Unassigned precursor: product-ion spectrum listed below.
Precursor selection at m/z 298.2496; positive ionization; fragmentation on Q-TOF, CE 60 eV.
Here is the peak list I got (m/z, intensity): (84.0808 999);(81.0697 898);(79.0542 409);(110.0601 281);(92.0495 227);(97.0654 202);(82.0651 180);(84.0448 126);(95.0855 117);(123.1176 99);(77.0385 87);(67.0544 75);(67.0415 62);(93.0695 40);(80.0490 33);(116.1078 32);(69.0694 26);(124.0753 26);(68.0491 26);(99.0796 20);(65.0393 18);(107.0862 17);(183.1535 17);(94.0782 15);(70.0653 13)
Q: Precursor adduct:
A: [M+H]+
Q: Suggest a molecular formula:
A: C16H31N3O2
Q: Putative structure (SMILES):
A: C1CCC(CCNC(=O)NC2CC(C)(C)NC(C)(C)C2)O1
Q: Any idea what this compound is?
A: 3-[2-(oxolan-2-yl)ethyl]-1-(2,2,6,6-tetramethylpiperidin-4-yl)urea
